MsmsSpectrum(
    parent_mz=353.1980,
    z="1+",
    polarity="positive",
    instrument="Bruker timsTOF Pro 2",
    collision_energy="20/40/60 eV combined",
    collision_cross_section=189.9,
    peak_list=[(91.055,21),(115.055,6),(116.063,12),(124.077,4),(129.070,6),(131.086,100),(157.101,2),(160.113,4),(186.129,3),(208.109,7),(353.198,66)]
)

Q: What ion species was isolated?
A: [M+H]+
Q: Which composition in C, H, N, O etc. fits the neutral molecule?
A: C20H24N4O2
Q: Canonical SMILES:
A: Cc1noc(C2CC(=O)N(C3CN(Cc4cccc5c4CCC5)C3)C2)n1
Q: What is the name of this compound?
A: 1-{1-[(2,3-dihydro-1H-inden-4-yl)methyl]azetidin-3-yl}-4-(3-methyl-1,2,4-oxadiazol-5-yl)pyrrolidin-2-one
